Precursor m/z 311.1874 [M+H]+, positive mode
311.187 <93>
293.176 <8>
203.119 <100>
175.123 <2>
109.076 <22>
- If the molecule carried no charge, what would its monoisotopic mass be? 310.1794
- Write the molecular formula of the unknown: C18H22N4O
- Which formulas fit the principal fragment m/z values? 293.176 C18H21N4+, 203.119 C12H15N2O+, 109.076 C6H9N2+
- Resolved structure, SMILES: Cc1cccc(NC(=O)C2CCCN(Cc3ccccn3)C2)n1
- Which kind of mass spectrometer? Bruker timsTOF Pro 2
- Collision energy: 20 eV
- CCS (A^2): 172.0
